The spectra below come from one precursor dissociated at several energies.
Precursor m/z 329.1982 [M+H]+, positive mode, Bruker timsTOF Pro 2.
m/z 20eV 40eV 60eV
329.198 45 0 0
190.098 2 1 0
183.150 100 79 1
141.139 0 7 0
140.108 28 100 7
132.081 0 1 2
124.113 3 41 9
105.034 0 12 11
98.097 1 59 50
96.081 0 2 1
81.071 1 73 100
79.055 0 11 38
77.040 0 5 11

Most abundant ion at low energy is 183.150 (C10H19N2O+); at high energy it is 81.071 (C6H9+).
- Neutral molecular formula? C18H24N4O2
- Deduced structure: CC(=O)NC1CCC(NC(C)c2noc(-c3ccccc3)n2)CC1
